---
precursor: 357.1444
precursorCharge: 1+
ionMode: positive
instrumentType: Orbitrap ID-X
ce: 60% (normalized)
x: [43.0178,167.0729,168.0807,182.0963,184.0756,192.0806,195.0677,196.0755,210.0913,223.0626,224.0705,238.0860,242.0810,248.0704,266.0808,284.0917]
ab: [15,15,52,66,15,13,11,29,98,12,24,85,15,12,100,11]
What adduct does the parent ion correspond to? [M+H]+
Neutral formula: C19H20N2O5
Molecular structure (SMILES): CCOC(=O)C1=C(N)OC(C)=C(C(C)=O)C12C(=O)N(C)c1ccccc12
